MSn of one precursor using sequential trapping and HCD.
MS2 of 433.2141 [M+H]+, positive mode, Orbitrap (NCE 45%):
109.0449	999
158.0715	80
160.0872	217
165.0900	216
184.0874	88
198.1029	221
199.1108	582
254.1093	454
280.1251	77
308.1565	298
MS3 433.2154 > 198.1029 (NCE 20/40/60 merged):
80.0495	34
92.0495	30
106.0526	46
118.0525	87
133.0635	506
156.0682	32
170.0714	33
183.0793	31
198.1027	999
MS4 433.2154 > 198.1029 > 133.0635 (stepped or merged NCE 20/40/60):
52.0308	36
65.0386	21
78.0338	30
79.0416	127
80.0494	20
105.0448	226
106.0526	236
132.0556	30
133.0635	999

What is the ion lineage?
C24H26FN6O+ -(C12H14FN3O)-> C12H12N3+ -(C5H5)-> C7H7N3+
Q: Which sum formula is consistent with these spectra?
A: C24H25FN6O
Q: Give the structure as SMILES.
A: CN(c1nccc(=O)[nH]1)C1CCN(c2nc3ccccc3n2Cc2ccc(F)cc2)CC1
Q: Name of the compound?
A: Mizolastine
